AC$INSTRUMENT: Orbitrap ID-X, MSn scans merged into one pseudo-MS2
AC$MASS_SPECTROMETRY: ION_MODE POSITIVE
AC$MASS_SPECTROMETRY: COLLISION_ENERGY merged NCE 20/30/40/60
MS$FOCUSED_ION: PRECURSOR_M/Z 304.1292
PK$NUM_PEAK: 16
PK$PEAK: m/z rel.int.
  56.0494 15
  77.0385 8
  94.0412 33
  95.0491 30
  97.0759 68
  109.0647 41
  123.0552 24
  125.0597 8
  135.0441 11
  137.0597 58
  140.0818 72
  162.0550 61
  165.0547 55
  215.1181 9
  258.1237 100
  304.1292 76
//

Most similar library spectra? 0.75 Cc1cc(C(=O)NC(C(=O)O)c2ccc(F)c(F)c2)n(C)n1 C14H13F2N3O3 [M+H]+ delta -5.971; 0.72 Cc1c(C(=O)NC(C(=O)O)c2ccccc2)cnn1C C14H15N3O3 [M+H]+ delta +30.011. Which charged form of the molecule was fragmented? [M+H]+. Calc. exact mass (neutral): 303.1219. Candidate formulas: C15H17N3O4 (+0.1 ppm), C15H23ClFNS (-1.5 ppm), C8H23ClN5O3P (-2.6 ppm), C9H23Cl2N5O2 (-3.2 ppm); 17 CHNOPSFCl formulas within 5 ppm. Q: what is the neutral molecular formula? C15H17N3O4. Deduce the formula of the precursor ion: C15H18N3O4+. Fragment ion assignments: 258.1237 C14H16N3O2+, 162.0550 C9H8NO2+, 140.0818 C6H10N3O+, 137.0597 C8H9O2+, 97.0759 C5H9N2+. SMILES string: COc1ccc(C(NC(=O)c2cc(C)nn2C)C(=O)O)cc1.
